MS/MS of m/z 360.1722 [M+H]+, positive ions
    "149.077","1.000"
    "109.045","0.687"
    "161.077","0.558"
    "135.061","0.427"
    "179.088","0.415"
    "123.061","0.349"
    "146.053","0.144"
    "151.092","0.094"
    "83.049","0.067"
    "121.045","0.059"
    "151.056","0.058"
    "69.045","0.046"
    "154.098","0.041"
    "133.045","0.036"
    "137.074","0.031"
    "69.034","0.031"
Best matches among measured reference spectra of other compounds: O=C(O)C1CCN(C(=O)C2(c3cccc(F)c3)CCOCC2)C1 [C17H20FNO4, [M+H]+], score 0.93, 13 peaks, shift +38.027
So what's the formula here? C19H22FN3O3
Which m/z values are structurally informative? 109.045 = fluorobenzyl
Suggested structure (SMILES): O=C(NC1CC(O)C1n1cccn1)C1(c2cccc(F)c2)CCOCC1
Which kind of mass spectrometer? Bruker timsTOF Pro 2
Which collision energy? 40 eV
CCS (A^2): 179.1
